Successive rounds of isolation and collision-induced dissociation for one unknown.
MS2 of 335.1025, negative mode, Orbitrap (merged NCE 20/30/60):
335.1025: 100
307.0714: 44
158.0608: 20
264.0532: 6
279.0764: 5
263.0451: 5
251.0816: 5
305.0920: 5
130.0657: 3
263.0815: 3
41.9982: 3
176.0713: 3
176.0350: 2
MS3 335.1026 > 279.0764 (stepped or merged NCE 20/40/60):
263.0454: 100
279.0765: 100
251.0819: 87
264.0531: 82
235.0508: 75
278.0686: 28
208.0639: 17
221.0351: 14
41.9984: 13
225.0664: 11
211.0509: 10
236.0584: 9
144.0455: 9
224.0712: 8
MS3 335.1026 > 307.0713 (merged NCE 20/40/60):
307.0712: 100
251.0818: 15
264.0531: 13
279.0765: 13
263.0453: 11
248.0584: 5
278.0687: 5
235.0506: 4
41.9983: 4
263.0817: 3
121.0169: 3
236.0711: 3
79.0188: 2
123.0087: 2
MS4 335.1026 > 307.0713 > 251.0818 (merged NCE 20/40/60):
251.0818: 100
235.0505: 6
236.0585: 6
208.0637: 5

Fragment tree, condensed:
C19H15N2O4- -(C3H4O)-> C16H11N2O3-
C19H15N2O4- -(C2H4)-> C17H11N2O4- -(C2O2)-> C15H11N2O2-
Anyone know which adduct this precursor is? [M-H]-
So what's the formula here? C19H16N2O4
Identity: CeMMEC1
Structure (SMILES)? Cn1cc(C(=O)Nc2ccc3c(c2)OCCO3)c2ccccc2c1=O
